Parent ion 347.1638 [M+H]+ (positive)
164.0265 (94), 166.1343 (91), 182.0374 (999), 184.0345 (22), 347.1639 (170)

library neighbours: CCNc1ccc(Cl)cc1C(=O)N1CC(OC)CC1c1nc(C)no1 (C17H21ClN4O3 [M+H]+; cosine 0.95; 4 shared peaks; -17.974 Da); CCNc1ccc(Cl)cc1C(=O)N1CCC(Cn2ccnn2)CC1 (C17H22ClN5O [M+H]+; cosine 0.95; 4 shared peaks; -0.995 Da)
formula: C18H23ClN4O
precursor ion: C18H24ClN4O+
fragments: 182.0374 C9H9ClNO+, 166.1343 C9H16N3+, 164.0265 C9H7ClN+
smiles: CCNc1ccc(Cl)cc1C(=O)N1CCC(c2ccnn2C)CC1
instrument: Bruker timsTOF Pro 2
collision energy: 20 eV
ccs: 174.0
